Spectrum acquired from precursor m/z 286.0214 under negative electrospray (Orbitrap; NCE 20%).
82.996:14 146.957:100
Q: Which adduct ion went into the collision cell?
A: [M-H]-
Q: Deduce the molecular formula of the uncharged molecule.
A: C11H13NO4S2
Q: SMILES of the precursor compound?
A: C=CCN(CC=C)S(=O)(=O)c1ccsc1C(=O)O
